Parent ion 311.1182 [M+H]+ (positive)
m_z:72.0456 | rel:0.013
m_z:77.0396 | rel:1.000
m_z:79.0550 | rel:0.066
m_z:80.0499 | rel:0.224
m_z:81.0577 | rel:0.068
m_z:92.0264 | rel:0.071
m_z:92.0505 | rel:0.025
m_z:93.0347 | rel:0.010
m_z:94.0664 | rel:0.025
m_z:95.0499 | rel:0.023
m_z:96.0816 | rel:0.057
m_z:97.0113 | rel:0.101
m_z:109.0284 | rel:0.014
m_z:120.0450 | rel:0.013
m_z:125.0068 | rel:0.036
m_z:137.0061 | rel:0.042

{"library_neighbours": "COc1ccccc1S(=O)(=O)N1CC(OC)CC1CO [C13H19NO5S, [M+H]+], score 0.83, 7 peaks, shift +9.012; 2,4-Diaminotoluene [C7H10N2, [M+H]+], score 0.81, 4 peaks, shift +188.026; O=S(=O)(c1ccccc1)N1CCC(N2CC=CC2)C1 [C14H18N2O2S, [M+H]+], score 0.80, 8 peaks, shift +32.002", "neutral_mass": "310.1100", "candidate_formulas": "C15H19ClF4 (-0.7 ppm), C13H15F5N2O (+1.5 ppm), C13H18N4O3S (+3.1 ppm); 46 CHNOPSFCl formulas within 10 ppm", "formula": "C13H18N4O3S", "groups": "methoxy; sulfonamide; benzene ring", "name": "2-methoxy-N-[(1-propyl-1H-1,2,3-triazol-4-yl)methyl]benzene-1-sulfonamide", "smiles": "CCCn1cc(CNS(=O)(=O)c2ccccc2OC)nn1", "instrument": "Bruker timsTOF Pro 2", "collision_energy": "60 eV", "ccs": "171.6"}
